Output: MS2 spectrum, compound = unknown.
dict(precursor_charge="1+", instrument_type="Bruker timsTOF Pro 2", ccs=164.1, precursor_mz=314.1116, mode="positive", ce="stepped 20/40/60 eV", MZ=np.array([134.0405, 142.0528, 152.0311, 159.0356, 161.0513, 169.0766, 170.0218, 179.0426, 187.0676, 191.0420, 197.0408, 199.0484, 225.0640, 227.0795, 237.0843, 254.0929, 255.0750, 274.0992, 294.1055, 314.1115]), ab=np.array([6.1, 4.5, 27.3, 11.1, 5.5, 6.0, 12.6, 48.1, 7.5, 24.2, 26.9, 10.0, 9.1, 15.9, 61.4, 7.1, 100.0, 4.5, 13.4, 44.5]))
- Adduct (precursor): [M+H]+
- Losses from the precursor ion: FH (hydrogen fluoride) to 294.1055
- Proposed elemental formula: C14H14F3N3O2
- SMILES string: CNC(=O)C1CN(c2cc(C#N)ccc2C(F)(F)F)CCO1
